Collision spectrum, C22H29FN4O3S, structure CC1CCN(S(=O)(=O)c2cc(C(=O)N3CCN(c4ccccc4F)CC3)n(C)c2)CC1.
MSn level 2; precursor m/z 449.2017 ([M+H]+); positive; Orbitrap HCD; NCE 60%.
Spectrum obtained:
#, mz, rel. int., annotation
1, 124.039, 100.0, 
2, 172.006, 32.3, C6H6NO3S+
3, 80.049, 25.3, C5H6N+
4, 108.044, 21.2, C6H6NO+
5, 243.093, 10.1, C14H12FN2O+
6, 98.096, 9.4, C6H12N+
7, 269.096, 7.9, C12H17N2O3S+
8, 53.038, 6.3, C4H5+
9, 96.044, 4.9, C5H6NO+
10, 144.011, 4.2, C5H6NO2S+
